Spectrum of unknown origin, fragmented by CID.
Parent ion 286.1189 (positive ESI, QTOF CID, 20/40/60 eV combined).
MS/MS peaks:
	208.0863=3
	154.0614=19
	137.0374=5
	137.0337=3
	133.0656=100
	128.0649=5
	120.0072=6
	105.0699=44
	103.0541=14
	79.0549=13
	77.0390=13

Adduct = [M+H]+
Precursor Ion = C15H16N3O3+
Fragments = 154.0614 C6H8N3O2+; 133.0656 C9H9O+; 105.0699 C8H9+; 103.0541 C8H7+; 79.0549 C6H7+
Diagnostic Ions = 77.0390 = phenyl
Formula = C15H15N3O3
Smiles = NC(=O)c1cc(C(=O)NC2CCOc3ccccc32)c[nH]1
Name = N4-(3,4-dihydro-2H-1-benzopyran-4-yl)-1H-pyrrole-2,4-dicarboxamide
